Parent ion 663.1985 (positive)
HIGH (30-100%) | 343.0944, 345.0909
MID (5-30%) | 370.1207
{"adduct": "[2M+Na]+", "formula": "C15H17ClN4O2", "rdbe": "9", "instrument": "Bruker timsTOF Pro 2", "collision_energy": "20 eV", "ccs": "253.0"}
